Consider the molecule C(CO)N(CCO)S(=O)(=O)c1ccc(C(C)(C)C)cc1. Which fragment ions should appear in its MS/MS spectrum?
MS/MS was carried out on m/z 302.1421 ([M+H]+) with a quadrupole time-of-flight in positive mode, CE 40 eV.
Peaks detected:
70.065 <44.6> 74.060 <12.6> 77.038 <3.9> 79.054 <4.9> 86.060 <7.3> 88.076 <61.8> 91.054 <60.2> 93.070 <9.9> 105.070 <79.2> 107.086 <2.3> 115.055 <5.4> 116.062 <2.8> 117.070 <10.8> 118.077 <10.6> 131.086 <13.6> 133.102 <100.0> 161.108 <19.7> 197.065 <2.9>
CCS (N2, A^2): 169.1
